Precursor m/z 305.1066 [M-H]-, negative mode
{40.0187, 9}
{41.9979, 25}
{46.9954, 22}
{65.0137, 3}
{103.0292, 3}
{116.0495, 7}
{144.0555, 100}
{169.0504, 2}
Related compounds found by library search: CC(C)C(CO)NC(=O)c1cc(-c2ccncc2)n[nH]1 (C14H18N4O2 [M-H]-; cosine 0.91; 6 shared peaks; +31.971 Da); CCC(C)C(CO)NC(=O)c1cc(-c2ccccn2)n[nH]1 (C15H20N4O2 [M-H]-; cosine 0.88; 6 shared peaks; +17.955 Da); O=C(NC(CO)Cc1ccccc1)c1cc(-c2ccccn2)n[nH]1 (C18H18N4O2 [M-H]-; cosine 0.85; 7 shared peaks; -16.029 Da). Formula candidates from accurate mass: C11H22ClF3N2S (-1.8 ppm), C12H20FN2O4P (-1.9 ppm), C13H20ClFN2O3 (-2.5 ppm), C14H18N4O2S (-3.8 ppm), C8H17F3N4O5 (-4.0 ppm); 23 CHNOPSFCl formulas within 5 ppm. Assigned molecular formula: C14H18N4O2S. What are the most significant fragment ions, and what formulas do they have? 144.0555 C8H6N3-, 46.9954 CH3S-, 41.9979 CNO-. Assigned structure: CSCCC(CO)NC(=O)c1cc(-c2ccccn2)n[nH]1. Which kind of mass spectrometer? Orbitrap ID-X. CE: NCE 60%.
